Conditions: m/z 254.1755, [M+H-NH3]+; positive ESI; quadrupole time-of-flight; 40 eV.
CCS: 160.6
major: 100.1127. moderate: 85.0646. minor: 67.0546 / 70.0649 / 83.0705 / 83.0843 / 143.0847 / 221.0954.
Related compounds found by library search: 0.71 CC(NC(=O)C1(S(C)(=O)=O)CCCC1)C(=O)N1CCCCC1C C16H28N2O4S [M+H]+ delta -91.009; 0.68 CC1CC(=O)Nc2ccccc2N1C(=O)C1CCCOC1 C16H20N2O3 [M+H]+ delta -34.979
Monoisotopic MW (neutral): 270.1943
Empirical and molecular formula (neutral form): C14H26N2O3
Enter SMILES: CCC(NC(=O)CC1CCCCO1)(C(N)=O)C(C)C
